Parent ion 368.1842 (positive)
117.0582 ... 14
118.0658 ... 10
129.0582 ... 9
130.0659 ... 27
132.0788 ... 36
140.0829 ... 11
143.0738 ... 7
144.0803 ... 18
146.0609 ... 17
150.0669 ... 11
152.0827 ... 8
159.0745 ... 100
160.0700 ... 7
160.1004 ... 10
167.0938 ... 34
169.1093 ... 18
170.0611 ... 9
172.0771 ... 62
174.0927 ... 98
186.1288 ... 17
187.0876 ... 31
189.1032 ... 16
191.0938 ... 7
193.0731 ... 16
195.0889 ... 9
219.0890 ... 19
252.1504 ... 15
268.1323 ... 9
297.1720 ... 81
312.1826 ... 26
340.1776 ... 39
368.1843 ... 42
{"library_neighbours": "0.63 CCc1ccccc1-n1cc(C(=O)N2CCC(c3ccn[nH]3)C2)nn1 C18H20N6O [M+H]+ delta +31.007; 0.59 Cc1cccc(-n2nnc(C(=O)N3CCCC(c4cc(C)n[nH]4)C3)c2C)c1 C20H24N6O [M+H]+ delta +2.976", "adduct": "[M+H]+", "candidate_formulas": "C17H34ClNOS2 (-0.3 ppm), C18H21N7O2 (+3.4 ppm), C15H25ClF3N5 (+5.1 ppm), C13H21F4N7O (+7.0 ppm), C23H21N5 (-7.5 ppm); 53 CHNOPSFCl formulas within 10 ppm", "formula": "C18H21N7O2", "fragments": "195.0889 C8H11N4O2+; 193.0731 C8H9N4O2+; 169.1093 C7H13N4O+; 167.0938 C7H11N4O+; 152.0827 C7H10N3O+; 150.0669 C7H8N3O+; 140.0829 C6H10N3O+", "groups": "amide, benzene ring, piperidine", "smiles": "CCc1ccccc1-n1cc(C(=O)N2CCCC(c3nc(=O)[nH][nH]3)C2)nn1", "instrument": "Bruker timsTOF Pro 2", "collision_energy": "stepped 20/40/60 eV", "ccs": "192.6"}
